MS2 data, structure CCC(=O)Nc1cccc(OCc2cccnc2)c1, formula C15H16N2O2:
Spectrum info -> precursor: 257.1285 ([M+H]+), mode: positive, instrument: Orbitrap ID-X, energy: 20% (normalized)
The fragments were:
       m/z     RA (%)        Ion
    92.049         16     C6H6N+
    93.057         42     C6H7N+
   201.102         27 C12H13N2O+
   239.118          5 C15H15N2O+
   257.129        100 C15H17N2O2+
